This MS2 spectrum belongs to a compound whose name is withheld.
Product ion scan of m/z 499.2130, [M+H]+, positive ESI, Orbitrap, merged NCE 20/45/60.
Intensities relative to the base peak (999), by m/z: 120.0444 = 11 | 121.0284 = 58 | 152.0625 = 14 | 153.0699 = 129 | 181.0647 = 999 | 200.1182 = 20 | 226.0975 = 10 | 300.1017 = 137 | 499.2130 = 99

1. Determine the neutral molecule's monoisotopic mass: 498.2056
2. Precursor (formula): C32H27N4O2+
3. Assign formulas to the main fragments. 300.1017 C20H14NO2+, 181.0647 C13H9O+, 153.0699 C12H9+
4. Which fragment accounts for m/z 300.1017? C20H14NO2+
5. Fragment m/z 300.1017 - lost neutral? C12H13N3
6. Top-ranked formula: C32H26N4O2
7. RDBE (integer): 22
8. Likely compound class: Anilides
9. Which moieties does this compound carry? amide; benzene ring; imidazole
10. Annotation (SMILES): Cc1nc2c([nH]1)CCN(C(=O)c1ccc(NC(=O)c3ccccc3-c3ccccc3)cc1)c1ccccc1-2
11. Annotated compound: Conivaptan
